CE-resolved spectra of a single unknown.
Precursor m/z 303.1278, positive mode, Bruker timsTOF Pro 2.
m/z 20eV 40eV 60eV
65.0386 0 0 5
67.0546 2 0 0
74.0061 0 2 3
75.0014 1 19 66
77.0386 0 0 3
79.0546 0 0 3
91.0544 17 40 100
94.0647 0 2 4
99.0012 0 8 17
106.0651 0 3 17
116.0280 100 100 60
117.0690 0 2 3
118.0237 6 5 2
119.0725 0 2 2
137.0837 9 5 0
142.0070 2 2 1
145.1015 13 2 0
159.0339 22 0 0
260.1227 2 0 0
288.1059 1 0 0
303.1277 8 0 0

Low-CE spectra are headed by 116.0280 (C3H6N3S+); high-CE spectra are headed by 91.0544 (C7H7+).
ADDUCT: [M+H]+
FRAGMENTS: 159.0339 C4H7N4OS+; 145.1015 C11H13+; 116.0280 C3H6N3S+; 99.0012 C3H3N2S+; 91.0544 C7H7+
FORMULA: C15H18N4OS
SMILES: Cc1nnc(NC(=O)NC(Cc2ccccc2)C2CC2)s1
NAME: 1-(1-cyclopropyl-2-phenylethyl)-3-(5-methyl-1,3,4-thiadiazol-2-yl)urea
